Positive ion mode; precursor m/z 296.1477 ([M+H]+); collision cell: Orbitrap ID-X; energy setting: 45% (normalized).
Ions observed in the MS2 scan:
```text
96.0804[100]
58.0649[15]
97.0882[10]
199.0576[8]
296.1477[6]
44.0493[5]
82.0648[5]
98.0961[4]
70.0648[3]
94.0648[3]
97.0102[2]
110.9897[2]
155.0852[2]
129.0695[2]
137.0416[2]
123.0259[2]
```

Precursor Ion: C19H22NS+
Fragments: 199.0576 C13H11S+; 98.0961 C6H12N+; 97.0882 C6H11N+; 96.0804 C6H10N+; 82.0648 C5H8N+; 70.0648 C4H8N+; 58.0649 C3H8N+; 44.0493 C2H6N+
Formula: C19H21NS
Rdbe: 10
Groups: tertiary amine; benzene ring; thiophene
Smiles: CN1CCC(=C2c3ccccc3CCc3sccc32)CC1
Name: Pizotifen
